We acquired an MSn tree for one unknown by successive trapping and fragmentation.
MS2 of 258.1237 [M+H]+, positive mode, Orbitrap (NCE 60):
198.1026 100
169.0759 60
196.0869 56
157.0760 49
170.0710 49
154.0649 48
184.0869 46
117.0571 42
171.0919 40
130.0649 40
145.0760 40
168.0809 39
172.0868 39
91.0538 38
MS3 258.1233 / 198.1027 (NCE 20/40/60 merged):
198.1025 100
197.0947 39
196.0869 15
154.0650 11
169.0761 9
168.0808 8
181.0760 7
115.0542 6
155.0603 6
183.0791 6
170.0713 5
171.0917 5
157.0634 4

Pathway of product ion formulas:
C14H16N3O2+, minus C2H4O2 gives C12H12N3+
Formula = C14H15N3O2
Name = 3,6-Dicyclopropyl-1-methyl-1H-pyrazolo[3,4-b]pyridine-4-carboxylic acid
Smiles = Cn1nc(C2CC2)c2c(C(=O)O)cc(C3CC3)nc21
